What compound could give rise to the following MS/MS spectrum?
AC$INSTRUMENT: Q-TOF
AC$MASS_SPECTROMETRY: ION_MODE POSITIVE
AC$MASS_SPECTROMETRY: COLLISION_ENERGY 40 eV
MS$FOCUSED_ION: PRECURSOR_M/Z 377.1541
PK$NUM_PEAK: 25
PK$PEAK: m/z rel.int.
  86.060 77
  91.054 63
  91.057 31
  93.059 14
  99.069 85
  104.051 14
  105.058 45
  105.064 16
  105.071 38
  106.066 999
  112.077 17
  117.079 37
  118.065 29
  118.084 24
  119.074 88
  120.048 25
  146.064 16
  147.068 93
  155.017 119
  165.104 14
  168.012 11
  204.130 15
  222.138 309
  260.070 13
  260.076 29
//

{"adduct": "[M+H]+", "formula": "C19H24N2O4S", "smiles": "Cc1ccc(S(=O)(=O)N(CCC(=O)NC(C)CO)c2ccccc2)cc1"}
